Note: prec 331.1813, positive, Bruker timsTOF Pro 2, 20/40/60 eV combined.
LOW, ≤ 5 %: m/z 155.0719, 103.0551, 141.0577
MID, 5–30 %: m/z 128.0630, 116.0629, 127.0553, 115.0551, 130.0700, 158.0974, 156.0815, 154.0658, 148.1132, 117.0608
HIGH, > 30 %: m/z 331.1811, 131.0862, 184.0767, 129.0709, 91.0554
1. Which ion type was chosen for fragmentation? [M+H]+
2. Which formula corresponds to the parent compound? C22H22N2O
3. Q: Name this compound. 2-(3-benzylazetidine-1-carbonyl)-4-cyclopropyl-1H-indole
4. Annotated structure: O=C(c1cc2c(C3CC3)cccc2[nH]1)N1CC(Cc2ccccc2)C1
